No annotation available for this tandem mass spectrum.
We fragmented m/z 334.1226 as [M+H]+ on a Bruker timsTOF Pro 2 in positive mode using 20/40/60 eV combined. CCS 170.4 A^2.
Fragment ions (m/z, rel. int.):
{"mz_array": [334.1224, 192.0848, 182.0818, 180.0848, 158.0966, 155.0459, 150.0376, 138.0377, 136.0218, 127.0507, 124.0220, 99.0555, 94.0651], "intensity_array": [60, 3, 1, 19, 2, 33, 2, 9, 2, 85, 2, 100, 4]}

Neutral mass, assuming [M+H]+: 334.1226 - 1.0073 = 333.1153 Da.
Elemental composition C16H19N3O3S (+1.8 ppm, RDBE 9), picked from 68 formulas within 10 ppm.
Assign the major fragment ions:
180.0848 C10H14NS+, loss of C6H6N2O3
155.0459 C6H7N2O3+, loss of C10H13NS
138.0377 C7H8NS+, loss of C9H12N2O3
127.0507 C5H7N2O2+, loss of C11H13NOS
99.0555 C4H7N2O+, loss of C12H13NO2S
Structure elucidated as c1ccc2c(c1)N(C(=O)CN1C(=O)CN(C)C1=O)CCC(C)S2; its formula is C16H19N3O3S.
